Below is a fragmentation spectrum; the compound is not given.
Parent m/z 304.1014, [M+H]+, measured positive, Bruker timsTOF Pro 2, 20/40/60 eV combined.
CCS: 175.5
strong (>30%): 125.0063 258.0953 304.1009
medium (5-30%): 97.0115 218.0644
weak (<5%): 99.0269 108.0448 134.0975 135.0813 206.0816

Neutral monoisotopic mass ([M+H]+): 304.1014 - 1.0073 = 303.0941 Da
Mass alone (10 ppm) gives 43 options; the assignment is C16H17NO3S, error +4.0 ppm, RDBE 9.
Proposed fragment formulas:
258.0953 C15H16NOS+, loss of formic acid (or H2O + CO) (CH2O2)
218.0644 C12H12NOS+, loss of C4H6O2
125.0063 C6H5OS+, loss of C10H13NO2
99.0269 C5H7S+, loss of C11H11NO3
97.0115 C5H5S+, loss of C11H13NO3
Substructure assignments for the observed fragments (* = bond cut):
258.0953 *C(C)(C)c1ccc(NC(=O)c2ccc(C)s2)cc1
218.0644 *c1ccc(NC(=O)c2ccc(C)s2)cc1
125.0063 *C(=O)c1ccc(C)s1
99.0269 *c1ccc(C)s1
With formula C16H17NO3S, the structure that explains the spectrum is Cc1ccc(C(=O)Nc2ccc(C(C)(C)C(=O)O)cc2)s1.
